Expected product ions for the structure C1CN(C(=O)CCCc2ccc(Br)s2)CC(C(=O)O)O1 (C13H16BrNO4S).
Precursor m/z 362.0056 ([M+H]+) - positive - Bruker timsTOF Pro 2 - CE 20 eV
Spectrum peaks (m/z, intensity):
86.061,16 = C4H8NO+; 123.023,3; 130.051,5 = C5H8NO3+; 131.057,4 = C5H9NO3+; 132.066,40 = C5H10NO3+; 206.063,5 = C11H12NOS+; 230.947,35 = C8H8BrOS+; 236.071,5; 282.079,100 = C13H16NO4S+
Collision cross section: 236.8
